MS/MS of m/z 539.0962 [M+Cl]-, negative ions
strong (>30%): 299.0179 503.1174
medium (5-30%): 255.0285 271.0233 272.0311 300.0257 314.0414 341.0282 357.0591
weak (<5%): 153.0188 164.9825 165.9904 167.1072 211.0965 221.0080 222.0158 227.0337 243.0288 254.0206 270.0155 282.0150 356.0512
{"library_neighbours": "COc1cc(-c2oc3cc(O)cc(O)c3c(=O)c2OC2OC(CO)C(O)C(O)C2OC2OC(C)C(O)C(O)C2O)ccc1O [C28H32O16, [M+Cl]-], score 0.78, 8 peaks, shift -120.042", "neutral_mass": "504.1268", "formula": "C24H24O12", "precursor_ion": "C24H24ClO12-", "smiles": "COc1cc(O)c2c(=O)c(OC3OC(C)C(O)C(O)C3O)c(-c3ccc(O)cc3)oc2c1OC(C)=O", "instrument": "Orbitrap ID-X", "collision_energy": "merged NCE 15/20/60"}
